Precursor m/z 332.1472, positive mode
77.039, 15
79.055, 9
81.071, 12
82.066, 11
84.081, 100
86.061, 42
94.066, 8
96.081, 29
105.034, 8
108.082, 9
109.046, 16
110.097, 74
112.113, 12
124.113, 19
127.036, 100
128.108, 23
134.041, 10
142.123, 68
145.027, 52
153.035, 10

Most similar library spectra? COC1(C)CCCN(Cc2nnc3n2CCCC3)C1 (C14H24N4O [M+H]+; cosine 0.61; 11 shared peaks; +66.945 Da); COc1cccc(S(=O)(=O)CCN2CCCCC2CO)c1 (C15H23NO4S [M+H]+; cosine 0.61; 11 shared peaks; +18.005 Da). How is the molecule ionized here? [M+H]+. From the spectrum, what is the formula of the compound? C16H20F3NO3. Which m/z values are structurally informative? 84.081 = tetrahydropyridinium (piperidine type). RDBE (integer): 6. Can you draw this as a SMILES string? CC1(C)CN(C(=O)COc2ccccc2C(F)(F)F)CCC1O. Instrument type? Bruker timsTOF Pro 2. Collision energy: 60 eV. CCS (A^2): 171.6.
